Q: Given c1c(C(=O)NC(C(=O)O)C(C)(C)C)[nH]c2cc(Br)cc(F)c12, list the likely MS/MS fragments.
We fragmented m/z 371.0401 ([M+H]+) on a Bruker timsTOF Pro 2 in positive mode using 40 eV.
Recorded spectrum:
69.070	4
86.097	83
184.941	7
211.952	19
239.947	100
Collision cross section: 178.7
